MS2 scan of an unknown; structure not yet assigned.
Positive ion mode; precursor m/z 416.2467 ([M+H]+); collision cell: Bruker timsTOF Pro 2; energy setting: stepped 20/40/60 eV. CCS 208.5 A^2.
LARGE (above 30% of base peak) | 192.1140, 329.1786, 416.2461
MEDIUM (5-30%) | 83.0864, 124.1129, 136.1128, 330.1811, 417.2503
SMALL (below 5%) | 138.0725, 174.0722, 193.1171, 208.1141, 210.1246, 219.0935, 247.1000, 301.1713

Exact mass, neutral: 415.2384
Precursor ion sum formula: C22H31FN5O2+
Major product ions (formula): 329.1786 C18H22FN4O+, 83.0864 C6H11+
Write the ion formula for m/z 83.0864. C6H11+
Which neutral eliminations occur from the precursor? C4H9NO (morpholine) to 329.1786
Composition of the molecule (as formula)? C22H30FN5O2
Compute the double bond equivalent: 10
Substructure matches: amide; tertiary amine; benzene ring; morpholine; aryl fluoride
What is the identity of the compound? 1-(cyclopentylmethyl)-N-[2-(3-fluorophenyl)-2-(morpholin-4-yl)ethyl]-5-methyl-1H-1,2,3-triazole-4-carboxamide
Assigned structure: Cc1c(C(=O)NCC(c2cccc(F)c2)N2CCOCC2)nnn1CC1CCCC1
